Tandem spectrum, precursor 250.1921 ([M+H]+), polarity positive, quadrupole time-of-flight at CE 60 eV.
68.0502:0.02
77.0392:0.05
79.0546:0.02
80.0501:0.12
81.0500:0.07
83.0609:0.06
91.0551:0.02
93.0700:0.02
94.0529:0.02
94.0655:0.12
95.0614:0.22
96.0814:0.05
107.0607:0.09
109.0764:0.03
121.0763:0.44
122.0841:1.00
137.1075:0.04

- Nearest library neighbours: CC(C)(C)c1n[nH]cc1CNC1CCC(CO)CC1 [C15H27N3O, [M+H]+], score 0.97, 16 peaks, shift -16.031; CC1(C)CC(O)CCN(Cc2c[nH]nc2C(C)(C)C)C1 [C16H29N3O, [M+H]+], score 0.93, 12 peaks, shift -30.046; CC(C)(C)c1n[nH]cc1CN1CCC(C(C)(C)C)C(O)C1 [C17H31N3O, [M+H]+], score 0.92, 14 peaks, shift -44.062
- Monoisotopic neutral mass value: 249.1841
- what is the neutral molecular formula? C14H23N3O
- Does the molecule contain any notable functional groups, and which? alcohol; tertiary amine; pyrrolidine; pyrazole
- Molecular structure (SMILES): C1N(Cc2c[nH]nc2C(C)(C)C)CC(O)C12CC2
- Name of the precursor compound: 5-[(3-tert-butyl-1H-pyrazol-4-yl)methyl]-5-azaspiro[2.4]heptan-7-ol
